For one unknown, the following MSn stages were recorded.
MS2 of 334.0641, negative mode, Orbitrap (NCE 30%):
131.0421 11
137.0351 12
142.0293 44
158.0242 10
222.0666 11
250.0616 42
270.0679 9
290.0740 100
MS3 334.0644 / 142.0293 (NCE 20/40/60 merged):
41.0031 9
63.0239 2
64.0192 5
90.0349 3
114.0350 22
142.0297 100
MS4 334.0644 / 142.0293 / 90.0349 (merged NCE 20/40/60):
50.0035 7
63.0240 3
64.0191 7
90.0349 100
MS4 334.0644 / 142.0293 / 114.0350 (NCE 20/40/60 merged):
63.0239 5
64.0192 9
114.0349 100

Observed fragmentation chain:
C15H10F2N3O4-, minus C6H6F2N2O3 gives C9H4NO-, minus C3O gives C6H4N-
C15H10F2N3O4-, minus C6H6F2N2O3 gives C9H4NO-, minus CO gives C8H4N-
Ion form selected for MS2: [M-H]-. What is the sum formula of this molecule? C15H11F2N3O4. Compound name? 5-[5-(difluoromethyl)-1-methyl-1H-pyrazole-4-amido]-1-benzofuran-2-carboxylic acid. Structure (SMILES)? Cn1ncc(C(=O)Nc2ccc3oc(C(=O)O)cc3c2)c1C(F)F.
